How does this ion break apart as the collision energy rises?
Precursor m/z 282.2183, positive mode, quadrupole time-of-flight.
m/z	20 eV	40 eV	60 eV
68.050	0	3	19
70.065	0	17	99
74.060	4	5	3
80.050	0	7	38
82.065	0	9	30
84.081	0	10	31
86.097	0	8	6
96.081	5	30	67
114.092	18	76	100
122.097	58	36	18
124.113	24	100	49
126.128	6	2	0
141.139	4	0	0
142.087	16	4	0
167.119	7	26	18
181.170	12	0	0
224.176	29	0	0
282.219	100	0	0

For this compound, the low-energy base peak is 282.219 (C15H28N3O2+) and the high-energy base peak is 114.092 (C6H12NO+).
- Ionization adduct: [M+H]+
- Determine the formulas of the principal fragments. 224.176 C12H22N3O+; 181.170 C11H21N2+; 167.119 C9H15N2O+; 142.087 C7H12NO2+; 124.113 C8H14N+; 122.097 C8H12N+; 114.092 C6H12NO+; 96.081 C6H10N+
- Which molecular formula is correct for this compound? C15H27N3O2
- Suggested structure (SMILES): C(C(=O)NC1CCN(C2CC2)CC1)N(CCO)C1CC1
